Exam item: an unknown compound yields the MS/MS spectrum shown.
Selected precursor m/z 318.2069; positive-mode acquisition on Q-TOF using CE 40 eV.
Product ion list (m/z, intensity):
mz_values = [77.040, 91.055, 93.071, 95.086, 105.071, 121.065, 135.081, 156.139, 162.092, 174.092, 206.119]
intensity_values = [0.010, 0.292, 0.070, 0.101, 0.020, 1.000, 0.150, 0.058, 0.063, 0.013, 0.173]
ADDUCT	[M+H]+
FORMULA	C19H27NO3
SMILES	COc1ccccc1CCC(=O)N1CCOCC12CCCCC2
